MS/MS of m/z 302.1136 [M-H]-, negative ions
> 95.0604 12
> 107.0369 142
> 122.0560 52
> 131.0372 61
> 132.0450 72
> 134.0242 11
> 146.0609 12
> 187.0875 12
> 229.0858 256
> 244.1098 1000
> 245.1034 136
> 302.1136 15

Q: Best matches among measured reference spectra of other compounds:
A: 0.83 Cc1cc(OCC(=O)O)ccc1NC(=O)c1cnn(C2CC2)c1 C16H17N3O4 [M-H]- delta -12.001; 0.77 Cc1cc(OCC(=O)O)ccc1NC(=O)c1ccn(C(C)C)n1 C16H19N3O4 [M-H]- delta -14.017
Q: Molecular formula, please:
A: C15H17N3O4
Q: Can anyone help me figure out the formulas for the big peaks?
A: 244.1098 C13H14N3O2-, 132.0450 C8H6NO-
Q: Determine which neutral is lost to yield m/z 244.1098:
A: C2H2O2
Q: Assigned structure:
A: CCc1cc(C(=O)N(C)c2ccc(OCC(=O)O)cc2)n[nH]1
Q: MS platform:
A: Bruker timsTOF Pro 2
Q: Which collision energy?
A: stepped 20/40/60 eV
Q: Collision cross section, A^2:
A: 178.2
